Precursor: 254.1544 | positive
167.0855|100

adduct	[M+H]+
candidate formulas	C9H21ClFN5 (+0.7 ppm), C17H19NO (+1.8 ppm), C14H20FNO2 (-2.7 ppm), C7H17F2N7O (+3.4 ppm), C9H23N3O3S (+4.4 ppm)
formula	C17H19NO
fragments	167.0855 C13H11+
rdbe	9
groups	alcohol, tertiary amine, benzene ring
smiles	CC1C(O)CN1C(c1ccccc1)c1ccccc1
instrument	Orbitrap ID-X
collision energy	NCE 20%
